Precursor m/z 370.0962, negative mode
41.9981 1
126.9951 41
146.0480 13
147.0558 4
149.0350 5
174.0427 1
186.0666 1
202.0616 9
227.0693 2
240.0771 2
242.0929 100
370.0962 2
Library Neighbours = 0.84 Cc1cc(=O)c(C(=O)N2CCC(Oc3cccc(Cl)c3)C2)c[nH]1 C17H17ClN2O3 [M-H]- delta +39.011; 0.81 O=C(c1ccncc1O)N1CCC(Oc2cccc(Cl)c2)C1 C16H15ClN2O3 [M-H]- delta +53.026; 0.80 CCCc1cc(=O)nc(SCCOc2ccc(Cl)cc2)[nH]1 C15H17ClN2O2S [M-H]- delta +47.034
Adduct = [M-H]-
Neutral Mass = 371.1037
Candidate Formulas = C19H18ClN3O3 (-0.5 ppm), C11H18N9O2PS (-1.9 ppm), C11H15FN9O3P (+4.1 ppm), C17H23ClNO4P (-5.0 ppm); 57 CHNOPSFCl formulas within 5 ppm
Formula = C19H18ClN3O3
Fragments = 242.0929 C13H12N3O2-, 202.0616 C10H8N3O2-, 147.0558 C8H7N2O-, 126.9951 C6H4ClO-
Smiles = Cn1c(=O)[nH]c2cc(C(=O)N3CCC(Oc4ccccc4Cl)C3)ccc21
Instrument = Orbitrap ID-X
Collision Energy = NCE 45%
